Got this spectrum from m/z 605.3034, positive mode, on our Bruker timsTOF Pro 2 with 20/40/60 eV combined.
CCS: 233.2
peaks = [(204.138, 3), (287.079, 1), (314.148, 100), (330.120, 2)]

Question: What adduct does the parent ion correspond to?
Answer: [2M+Na]+
Question: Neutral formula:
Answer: C15H21N3O3
Question: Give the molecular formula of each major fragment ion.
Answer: 314.148 C15H21N3NaO3+
Question: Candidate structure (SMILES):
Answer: N1(C(=O)CC)CCCCC1C(=O)Nc1cnccc1OC
